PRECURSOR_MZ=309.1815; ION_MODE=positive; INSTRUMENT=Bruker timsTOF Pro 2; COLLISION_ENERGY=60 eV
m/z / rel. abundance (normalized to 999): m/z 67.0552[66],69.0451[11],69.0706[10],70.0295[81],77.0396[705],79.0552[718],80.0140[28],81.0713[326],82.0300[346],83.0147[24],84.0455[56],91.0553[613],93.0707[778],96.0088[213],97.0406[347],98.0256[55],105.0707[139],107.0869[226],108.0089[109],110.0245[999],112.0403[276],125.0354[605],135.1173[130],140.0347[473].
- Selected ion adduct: [M+H]+
- Exact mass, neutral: 308.1736
- formula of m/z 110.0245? C5H4NO2+
- m/z 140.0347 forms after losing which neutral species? C10H19NO
- Empirical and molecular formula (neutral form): C16H24N2O4
- double_bond_equivalents: 6
- 2D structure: COC(=O)c1ncoc1CNC(=O)CCCC1CCCCC1
